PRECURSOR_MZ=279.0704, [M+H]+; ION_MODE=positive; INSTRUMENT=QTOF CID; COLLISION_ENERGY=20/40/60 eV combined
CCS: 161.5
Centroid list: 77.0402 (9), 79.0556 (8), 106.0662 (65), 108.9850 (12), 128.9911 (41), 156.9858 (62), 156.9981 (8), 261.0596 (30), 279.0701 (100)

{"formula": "C14H12ClFN2O", "smiles": "Cc1cccnc1CNC(=O)c1cc(Cl)ccc1F"}
